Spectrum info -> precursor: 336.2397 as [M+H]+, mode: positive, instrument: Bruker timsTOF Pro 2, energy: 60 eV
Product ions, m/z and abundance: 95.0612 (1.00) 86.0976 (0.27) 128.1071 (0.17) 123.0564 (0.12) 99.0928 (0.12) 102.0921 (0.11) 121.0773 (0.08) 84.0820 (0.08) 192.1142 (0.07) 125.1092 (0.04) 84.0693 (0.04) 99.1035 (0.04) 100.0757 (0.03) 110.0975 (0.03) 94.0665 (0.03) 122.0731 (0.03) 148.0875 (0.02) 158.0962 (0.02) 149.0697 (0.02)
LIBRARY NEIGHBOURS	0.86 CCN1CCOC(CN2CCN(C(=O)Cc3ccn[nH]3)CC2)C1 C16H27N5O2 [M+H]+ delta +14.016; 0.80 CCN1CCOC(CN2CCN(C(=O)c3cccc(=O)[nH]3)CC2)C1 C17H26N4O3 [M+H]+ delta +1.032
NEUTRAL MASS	335.2321
FORMULA	C17H29N5O2
FRAGMENTS	128.1071 C7H14NO+; 123.0564 C6H7N2O+; 121.0773 C7H9N2+; 102.0921 C5H12NO+; 99.0928 C5H11N2+; 95.0612 C5H7N2+; 86.0976 C5H12N+; 84.0820 C5H10N+
SMILES	CCN1CCOC(CN2CCN(C(=O)Cc3cc(C)[nH]n3)CC2)C1
NAME	1-{4-[(4-ethylmorpholin-2-yl)methyl]piperazin-1-yl}-2-(5-methyl-1H-pyrazol-3-yl)ethan-1-one
